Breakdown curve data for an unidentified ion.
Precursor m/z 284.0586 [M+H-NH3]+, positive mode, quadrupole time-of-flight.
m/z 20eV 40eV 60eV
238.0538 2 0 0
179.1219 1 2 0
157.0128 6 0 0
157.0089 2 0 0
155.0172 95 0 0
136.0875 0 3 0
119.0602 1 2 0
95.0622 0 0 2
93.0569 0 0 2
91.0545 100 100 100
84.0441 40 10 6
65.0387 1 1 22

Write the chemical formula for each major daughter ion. 155.0172 C7H7O2S+; 91.0545 C7H7+; 84.0441 C4H6NO+. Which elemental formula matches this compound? C12H16N2O5S. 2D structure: Cc1ccc(S(=O)(=O)NC(CCC(N)=O)C(=O)O)cc1.
